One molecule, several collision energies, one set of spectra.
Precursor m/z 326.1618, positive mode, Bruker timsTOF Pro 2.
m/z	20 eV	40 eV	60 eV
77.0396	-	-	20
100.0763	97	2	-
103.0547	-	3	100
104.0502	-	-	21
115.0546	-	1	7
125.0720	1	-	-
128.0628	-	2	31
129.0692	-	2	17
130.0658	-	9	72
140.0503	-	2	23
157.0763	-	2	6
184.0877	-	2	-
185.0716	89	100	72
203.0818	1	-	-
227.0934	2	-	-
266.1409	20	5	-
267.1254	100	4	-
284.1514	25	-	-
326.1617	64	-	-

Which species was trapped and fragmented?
[M+H]+
Major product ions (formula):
284.1514 C15H18N5O+; 267.1254 C15H15N4O+; 266.1409 C15H16N5+; 140.0503 C10H6N+; 100.0763 C5H10NO+; 77.0396 C6H5+
Which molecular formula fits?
C17H19N5O2
2D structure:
CC(=O)NC(C)(C)c1noc(-c2[nH]nc(-c3ccccc3)c2C)n1
Compound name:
N-{2-[5-(4-methyl-3-phenyl-1H-pyrazol-5-yl)-1,2,4-oxadiazol-3-yl]propan-2-yl}acetamide
